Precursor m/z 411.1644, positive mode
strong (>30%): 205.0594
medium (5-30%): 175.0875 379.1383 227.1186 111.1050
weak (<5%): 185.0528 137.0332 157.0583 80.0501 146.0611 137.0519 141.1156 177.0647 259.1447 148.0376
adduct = [M+H]+
neutral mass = 410.1566
candidate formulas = C14H27FN6O3S2 (+0.3 ppm), C19H21F3N4O3 (+1.3 ppm), C16H25ClF6N2O (+2.8 ppm), C22H20F2N4O2 (+4.1 ppm); 154 CHNOPSFCl formulas within 10 ppm
formula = C19H21F3N4O3
precursor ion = C19H22F3N4O3+
fragments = 379.1383 C18H18F3N4O2+; 205.0594 C8H8F3N2O+; 137.0332 C4H4F3N2+; 111.1050 C7H13N+
rdbe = 10
groups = methoxy; tertiary amine; nitrile; benzene ring; piperidine; trifluoromethyl
smiles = COC1(c2nc(CC(F)(F)F)no2)CCN(CCOc2cccc(C#N)c2)CC1
name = 3-(2-{4-methoxy-4-[3-(2,2,2-trifluoroethyl)-1,2,4-oxadiazol-5-yl]piperidin-1-yl}ethoxy)benzonitrile
instrument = Bruker timsTOF Pro 2
collision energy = 40 eV
ccs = 201.7
